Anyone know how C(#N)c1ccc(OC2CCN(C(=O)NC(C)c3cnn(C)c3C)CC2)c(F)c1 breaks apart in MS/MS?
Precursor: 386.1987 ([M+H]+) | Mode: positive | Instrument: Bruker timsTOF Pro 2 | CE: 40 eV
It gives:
+++, above 30% of base peak	123.0922; 166.0980
++, 5-30%	97.0766; 247.0885
+, below 5%	110.0607
